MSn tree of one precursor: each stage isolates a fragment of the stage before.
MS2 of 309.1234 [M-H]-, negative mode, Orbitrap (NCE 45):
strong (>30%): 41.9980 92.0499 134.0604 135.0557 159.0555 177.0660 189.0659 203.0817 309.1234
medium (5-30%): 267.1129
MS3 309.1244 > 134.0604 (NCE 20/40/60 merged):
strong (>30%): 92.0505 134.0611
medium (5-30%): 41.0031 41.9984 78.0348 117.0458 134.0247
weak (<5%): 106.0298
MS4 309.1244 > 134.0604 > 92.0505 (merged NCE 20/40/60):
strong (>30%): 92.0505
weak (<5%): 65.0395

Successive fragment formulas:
C18H17N2O3- -(C10H9NO2)-> C8H8NO- -(C2H2O)-> C6H6N-
formula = C18H18N2O3
name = N-[(2,3-dihydro-1-benzofuran-3-yl)methyl]-4-acetamidobenzamide
smiles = CC(=O)Nc1ccc(C(=O)NCC2COc3ccccc32)cc1
